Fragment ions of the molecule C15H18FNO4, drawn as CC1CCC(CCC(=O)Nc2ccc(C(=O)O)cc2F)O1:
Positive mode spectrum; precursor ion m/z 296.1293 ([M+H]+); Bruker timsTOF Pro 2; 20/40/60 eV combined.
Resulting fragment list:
**+++, above 30% of base peak** 81.070 [C6H9+] / 95.086 [C7H11+] / 123.081 [C8H11O+] / 141.091 [C8H13O2+]
**++, 5-30%** 79.055 [C6H7+] / 99.081 [C6H11O+] / 106.029 / 126.035 [C6H5FNO+] / 138.036 [C7H5FNO+] / 154.031 [C7H5FNO2+] / 182.025 [C8H5FNO3+] / 278.120 [C15H17FNO3+]
